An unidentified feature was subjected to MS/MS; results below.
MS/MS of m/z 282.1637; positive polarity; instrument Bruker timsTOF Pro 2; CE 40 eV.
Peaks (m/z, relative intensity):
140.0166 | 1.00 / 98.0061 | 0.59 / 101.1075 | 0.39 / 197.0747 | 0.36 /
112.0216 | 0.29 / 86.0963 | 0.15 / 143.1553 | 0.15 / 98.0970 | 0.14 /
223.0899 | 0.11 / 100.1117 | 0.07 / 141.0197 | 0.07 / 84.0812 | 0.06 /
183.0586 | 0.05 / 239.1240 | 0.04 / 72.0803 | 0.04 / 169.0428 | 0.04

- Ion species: [M+H]+
- Formula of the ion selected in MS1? C14H24N3OS+
- Annotated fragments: 197.0747 C9H13N2OS+; 140.0166 C6H6NOS+; 112.0216 C5H6NS+; 101.1075 C5H13N2+; 98.0061 C4H4NS+
- Label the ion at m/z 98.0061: C4H4NS+
- The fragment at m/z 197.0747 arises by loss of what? C5H11N
- Which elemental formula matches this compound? C14H23N3OS
- Unsaturation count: 5
- Putative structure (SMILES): CC(C)N1CCCN(C(=O)CCc2cncs2)CC1
